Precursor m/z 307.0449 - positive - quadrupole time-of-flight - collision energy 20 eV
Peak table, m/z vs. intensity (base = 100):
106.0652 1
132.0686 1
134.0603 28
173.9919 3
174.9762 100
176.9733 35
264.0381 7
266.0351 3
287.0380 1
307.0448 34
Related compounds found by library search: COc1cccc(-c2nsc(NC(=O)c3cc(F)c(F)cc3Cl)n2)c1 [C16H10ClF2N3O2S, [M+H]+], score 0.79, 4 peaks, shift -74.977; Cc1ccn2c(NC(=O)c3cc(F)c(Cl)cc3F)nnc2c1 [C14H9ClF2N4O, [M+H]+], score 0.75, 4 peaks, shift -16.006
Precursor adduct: [M+H]+
Exact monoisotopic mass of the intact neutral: 306.0371
What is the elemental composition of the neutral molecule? C15H9ClF2N2O
Assign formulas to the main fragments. 264.0381 C14H9ClF2N+; 174.9762 C7H2ClF2O+; 173.9919 C7H3ClF2N+; 134.0603 C8H8NO+
Observed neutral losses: CHNO (isocyanic acid) to 264.0381
Substructure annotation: amide; nitrile; benzene ring; aryl fluoride; aryl chloride
Which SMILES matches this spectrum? C(=O)(Nc1ccccc1CC#N)c1cc(F)c(F)cc1Cl
